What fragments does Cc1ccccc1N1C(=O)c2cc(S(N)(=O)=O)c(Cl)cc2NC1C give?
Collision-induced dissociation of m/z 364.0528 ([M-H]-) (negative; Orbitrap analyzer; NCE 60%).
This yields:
77.9650 100
79.9806 16
116.0501 16
131.0370 12
152.0267 22
176.9980 24
178.0059 23
256.9781 23
